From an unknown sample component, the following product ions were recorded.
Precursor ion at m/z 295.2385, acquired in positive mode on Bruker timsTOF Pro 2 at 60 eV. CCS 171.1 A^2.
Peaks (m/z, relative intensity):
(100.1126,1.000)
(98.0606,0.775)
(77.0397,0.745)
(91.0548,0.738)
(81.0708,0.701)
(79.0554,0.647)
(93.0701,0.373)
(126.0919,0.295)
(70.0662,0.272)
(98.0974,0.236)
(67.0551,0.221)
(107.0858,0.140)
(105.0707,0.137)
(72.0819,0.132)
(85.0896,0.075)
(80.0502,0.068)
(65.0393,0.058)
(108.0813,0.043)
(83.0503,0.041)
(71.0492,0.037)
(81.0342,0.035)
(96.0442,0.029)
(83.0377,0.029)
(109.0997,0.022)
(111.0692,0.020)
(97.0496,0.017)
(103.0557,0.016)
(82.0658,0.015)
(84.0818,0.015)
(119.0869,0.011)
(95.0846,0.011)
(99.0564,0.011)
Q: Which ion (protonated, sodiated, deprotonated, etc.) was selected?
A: [M+H]+
Q: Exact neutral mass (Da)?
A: 294.2307
Q: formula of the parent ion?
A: C17H31N2O2+
Q: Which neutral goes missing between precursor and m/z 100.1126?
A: C11H17NO2
Q: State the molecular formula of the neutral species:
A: C17H30N2O2
Q: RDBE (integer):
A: 4
Q: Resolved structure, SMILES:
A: C=C(C)CN(CC)C(=O)NC1CCOC2(CCCCC2)C1
